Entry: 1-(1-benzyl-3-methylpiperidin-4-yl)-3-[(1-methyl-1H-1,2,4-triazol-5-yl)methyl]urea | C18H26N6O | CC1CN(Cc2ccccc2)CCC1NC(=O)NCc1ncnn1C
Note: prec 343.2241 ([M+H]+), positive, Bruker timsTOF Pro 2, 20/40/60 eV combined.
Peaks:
> 30 %	91.055, 96.056, 113.083, 231.149, 343.224
5–30 %	84.056, 139.062
